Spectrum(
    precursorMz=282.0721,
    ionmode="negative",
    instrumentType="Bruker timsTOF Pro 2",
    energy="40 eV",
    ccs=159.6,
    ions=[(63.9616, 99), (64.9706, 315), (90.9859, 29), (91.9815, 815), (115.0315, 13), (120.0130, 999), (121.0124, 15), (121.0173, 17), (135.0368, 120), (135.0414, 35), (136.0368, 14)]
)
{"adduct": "[M-H]-", "formula": "C12H14FN3O2S", "smiles": "N#Cc1ccc(NCCN2CCCS2(=O)=O)c(F)c1"}
